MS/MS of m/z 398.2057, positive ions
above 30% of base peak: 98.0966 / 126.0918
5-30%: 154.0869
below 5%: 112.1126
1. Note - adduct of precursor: [M+H]+
2. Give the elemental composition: C20H26F3N3O2
3. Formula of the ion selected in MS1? C20H27F3N3O2+
4. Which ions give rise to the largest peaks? 154.0869 C8H12NO2+, 126.0918 C7H12NO+, 98.0966 C6H12N+
5. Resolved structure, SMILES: C1CCCC(=O)N(CC(=O)Nc2cc(C(F)(F)F)ccc2N2CCCCC2)C1
6. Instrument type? Bruker timsTOF Pro 2
7. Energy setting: 40 eV
8. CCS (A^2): 191.1
